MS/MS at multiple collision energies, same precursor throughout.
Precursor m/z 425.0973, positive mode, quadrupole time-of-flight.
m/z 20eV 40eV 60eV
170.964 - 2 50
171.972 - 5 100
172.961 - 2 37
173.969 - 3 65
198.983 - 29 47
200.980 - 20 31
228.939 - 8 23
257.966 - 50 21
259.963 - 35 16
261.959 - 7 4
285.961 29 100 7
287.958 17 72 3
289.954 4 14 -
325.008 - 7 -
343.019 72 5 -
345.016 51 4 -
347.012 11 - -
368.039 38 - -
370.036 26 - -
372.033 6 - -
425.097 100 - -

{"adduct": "[M+H]+", "fragments": "368.039 C16H16Cl2N3OS+, 343.019 C13H13Cl2N4OS+, 285.961 C10H6Cl2N3OS+, 257.966 C9H6Cl2N3S+, 228.939 C8H3Cl2N2S+", "formula": "C19H22Cl2N4OS", "smiles": "O=C(CSc1nnc(-c2ccc(Cl)cc2Cl)n1C1CCCCC1)NC1CC1"}
